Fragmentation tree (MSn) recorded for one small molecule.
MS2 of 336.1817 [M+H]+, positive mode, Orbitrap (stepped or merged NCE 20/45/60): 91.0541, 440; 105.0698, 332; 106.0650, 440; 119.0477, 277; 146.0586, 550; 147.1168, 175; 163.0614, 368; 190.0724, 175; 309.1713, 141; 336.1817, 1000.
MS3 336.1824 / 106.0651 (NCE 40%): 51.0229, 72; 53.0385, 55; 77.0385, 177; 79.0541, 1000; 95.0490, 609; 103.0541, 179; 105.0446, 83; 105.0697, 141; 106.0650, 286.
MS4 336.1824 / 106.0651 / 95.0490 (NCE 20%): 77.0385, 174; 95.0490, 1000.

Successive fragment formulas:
C19H22N5O+, minus C12H14N4O gives C7H8N+
Formula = C19H21N5O
Smiles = c1ccccc1C(NC(=O)c1ccnc(-n2cncn2)c1)C(C)(C)C
